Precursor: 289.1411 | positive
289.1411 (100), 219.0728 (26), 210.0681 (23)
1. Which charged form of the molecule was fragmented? [M+Na]+
2. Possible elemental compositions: C15H22O4 (+0.3 ppm), C8H22N6O2S (-2.3 ppm), C10H23ClN4O2 (+3.5 ppm), C9H23N4O3P (+4.1 ppm), C16H18N4 (-4.8 ppm); 7 CHNOPSFCl formulas within 5 ppm
3. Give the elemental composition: C15H22O4
4. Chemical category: Benzene and substituted derivatives / Benzyl alcohols
5. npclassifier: Polyketides > Aromatic polyketides > Simple aromatic polyketides
6. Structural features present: alcohol; methoxy; benzene ring; prenyl
7. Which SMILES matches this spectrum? COc1c(C)c(OCC=C(C)C)cc(CO)c1CO
8. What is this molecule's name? Zinniol
9. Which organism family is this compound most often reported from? Pleosporaceae
10. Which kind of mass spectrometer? Orbitrap ID-X
11. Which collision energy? 20% (normalized)
